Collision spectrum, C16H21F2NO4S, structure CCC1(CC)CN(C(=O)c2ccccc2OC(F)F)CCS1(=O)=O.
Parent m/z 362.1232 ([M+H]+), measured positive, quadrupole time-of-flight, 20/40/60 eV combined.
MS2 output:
big peaks: m/z 123.0255 / 171.0257 [C8H5F2O2+]
mid-size peaks: m/z 95.0295 [C6H4F+] / 121.0294 / 222.0967 / 230.1544 [C15H20NO+] / 342.1175 [C16H21FNO4S+] / 362.1243 [C16H22F2NO4S+]
small peaks: m/z 75.0236 / 148.0765 / 160.0766 / 174.0951 [C8H16NOS+] / 194.0619 / 280.0455 [C10H12F2NO4S+] / 296.1463 [C16H20F2NO2+]
